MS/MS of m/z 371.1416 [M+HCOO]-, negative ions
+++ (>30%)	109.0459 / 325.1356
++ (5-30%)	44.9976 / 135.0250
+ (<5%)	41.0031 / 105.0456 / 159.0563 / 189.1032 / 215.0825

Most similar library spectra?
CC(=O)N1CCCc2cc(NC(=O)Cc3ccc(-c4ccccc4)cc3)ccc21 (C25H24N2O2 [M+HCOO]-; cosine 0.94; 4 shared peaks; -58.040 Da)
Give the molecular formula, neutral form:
C19H19FN2O2
Rings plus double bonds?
11
Structural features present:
amide; lactam; benzene ring; aryl fluoride
Write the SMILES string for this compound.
O=C(Cc1ccc(F)cc1)Nc1ccc(N2CCCCC2=O)cc1
Which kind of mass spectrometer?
Orbitrap ID-X, MSn scans merged into one pseudo-MS2
Energy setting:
NCE 15/20/40/60 merged
